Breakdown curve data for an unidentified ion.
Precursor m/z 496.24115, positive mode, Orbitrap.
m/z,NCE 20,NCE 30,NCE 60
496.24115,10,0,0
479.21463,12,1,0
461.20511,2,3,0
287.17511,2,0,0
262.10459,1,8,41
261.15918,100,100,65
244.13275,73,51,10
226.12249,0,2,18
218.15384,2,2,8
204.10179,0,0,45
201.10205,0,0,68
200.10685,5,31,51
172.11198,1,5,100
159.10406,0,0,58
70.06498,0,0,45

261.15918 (C15H21N2O2+) rules the low-energy spectrum, and 172.11198 (C12H14N+) rules the high-energy one.
- Adduct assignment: [M+H]+
- Label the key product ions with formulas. 479.21463 C25H30F3N2O4+, 262.10459 C12H15F3NO2+, 261.15918 C15H21N2O2+, 244.13275 C15H18NO2+, 226.12249 C15H16NO+, 204.10179 C12H14NO2+, 201.10205 C12H13N2O+, 200.10685 C13H14NO+
- Determine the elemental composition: C25H32F3N3O4
- What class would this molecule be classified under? Indolecarboxylic acids and derivatives
- Structure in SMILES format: CC(Cc1cc2c(c(C(N)=O)c1)N(CCCO)CC2)NCCOc1ccccc1OCC(F)(F)F
- Identified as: Silodosin
